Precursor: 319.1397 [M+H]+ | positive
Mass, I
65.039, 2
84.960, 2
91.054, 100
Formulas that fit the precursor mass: C15H18N4O4 (-1.2 ppm), C10H18F4N4O3 (+2.9 ppm), C8H24ClN6O3P (-3.7 ppm); 23 CHNOPSFCl formulas within 5 ppm. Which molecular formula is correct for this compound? C15H18N4O4. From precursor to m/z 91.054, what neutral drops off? C8H12N4O4. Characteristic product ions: 91.054 = benzyl/tropylium. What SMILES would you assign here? CCOC(=O)N(C)c1c(N)n(Cc2ccccc2)c(=O)[nH]c1=O. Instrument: Orbitrap ID-X. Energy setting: NCE 60%.
